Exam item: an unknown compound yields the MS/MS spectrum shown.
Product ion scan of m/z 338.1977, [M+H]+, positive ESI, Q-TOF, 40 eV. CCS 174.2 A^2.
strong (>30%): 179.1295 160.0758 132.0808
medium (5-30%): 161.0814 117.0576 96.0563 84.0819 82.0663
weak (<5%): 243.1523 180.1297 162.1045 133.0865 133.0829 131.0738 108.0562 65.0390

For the [M+H]+ case the neutral comes to 338.1977 - 1.0073 = 337.1904 Da.
Accurate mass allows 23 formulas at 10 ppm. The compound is C19H23N5O (+0.5 ppm, 11 rings plus double bonds).
Fragment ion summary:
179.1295 C9H15N4+, loss of C10H9NO
162.1045 C9H12N3+, loss of C10H12N2O
160.0758 C10H10NO+, loss of C9H14N4
132.0808 C9H10N+, loss of C10H14N4O
131.0738 C9H9N+, loss of C10H15N4O
117.0576 C8H7N+, loss of C11H17N4O
96.0563 C4H6N3+, loss of C15H18N2O
84.0819 C5H10N+, loss of C14H14N4O; tetrahydropyridinium (piperidine type)
82.0663 C5H8N+, loss of C14H16N4O
The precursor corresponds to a C19H23N5O species with structure O=C(C1CCCc2cccnc21)N1CCC(Nc2cccnn2)CC1.
